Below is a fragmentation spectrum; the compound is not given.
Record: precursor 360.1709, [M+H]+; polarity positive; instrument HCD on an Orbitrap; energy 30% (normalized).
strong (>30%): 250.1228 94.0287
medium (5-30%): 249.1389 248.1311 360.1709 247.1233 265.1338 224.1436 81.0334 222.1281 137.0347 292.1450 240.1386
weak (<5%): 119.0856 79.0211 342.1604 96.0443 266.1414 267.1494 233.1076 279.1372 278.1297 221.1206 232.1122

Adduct [M+H]+ -> M = 360.1709 - 1.0073 = 359.1636 Da
At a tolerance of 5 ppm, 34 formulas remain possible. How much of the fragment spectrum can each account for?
C13H23FN7O2P +0.4 ppm, 99%
C22H21N3O2 +0.7 ppm, 99%
C12H19F2N9O2 +1.8 ppm, 99%
Rather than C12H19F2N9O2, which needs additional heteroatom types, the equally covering C22H21N3O2 is selected (+0.7 ppm, RDBE 14).
Working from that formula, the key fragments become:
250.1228 C17H16NO+, loss of C5H6N2O
249.1389 C17H17N2+, loss of C5H5NO2
248.1311 C17H16N2+, loss of C5H6NO2
247.1233 C17H15N2+, loss of C5H7NO2
94.0287 C5H4NO+, loss of C17H18N2O
Annotated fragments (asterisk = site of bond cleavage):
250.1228 *C(=O)c1cccc(N2Cc3cc(C)c(C)cc3C2)c1
94.0287 *N=Cc1ccco1
In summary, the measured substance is Cc1cc2c(cc1C)CN(c1cccc(C(=O)NN=Cc3ccco3)c1)C2, of composition C22H21N3O2.
